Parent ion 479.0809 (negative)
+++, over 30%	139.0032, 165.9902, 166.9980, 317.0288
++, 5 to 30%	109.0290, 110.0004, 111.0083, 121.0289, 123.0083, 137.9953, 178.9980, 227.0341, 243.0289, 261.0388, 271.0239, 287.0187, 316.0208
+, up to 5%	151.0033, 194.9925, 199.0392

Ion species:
[M-H]-
Which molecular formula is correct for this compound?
C21H20O13
Class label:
Flavonoids / Flavonoid glycosides
Natural-product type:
Shikimates and Phenylpropanoids; Flavonoids; Flavonols
Identify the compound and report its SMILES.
O=c1c(O)c(-c2ccc(O)c(O)c2)oc2cc(OC3OC(CO)C(O)C(O)C3O)c(O)c(O)c12
What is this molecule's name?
Quercetagitrin
MS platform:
Orbitrap ID-X
CE:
NCE 60%
